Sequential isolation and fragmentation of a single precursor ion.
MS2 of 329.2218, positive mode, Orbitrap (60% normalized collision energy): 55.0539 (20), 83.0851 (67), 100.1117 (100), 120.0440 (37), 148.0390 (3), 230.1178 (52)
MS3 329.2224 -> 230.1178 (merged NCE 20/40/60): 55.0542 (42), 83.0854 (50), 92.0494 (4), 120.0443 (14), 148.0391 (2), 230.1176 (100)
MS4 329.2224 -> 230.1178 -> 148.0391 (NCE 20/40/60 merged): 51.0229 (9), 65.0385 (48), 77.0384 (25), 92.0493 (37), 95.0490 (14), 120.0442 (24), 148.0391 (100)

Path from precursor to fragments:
C20H29N2O2+ -(C6H13N)-> C14H16NO2+ -(C6H10)-> C8H6NO2+
Question: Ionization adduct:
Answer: [M+H]+
Question: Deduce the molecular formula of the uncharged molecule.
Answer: C20H28N2O2
Question: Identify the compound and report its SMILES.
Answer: CC1CCN(C(=O)c2ccccc2NC(=O)C2CCCCC2)CC1
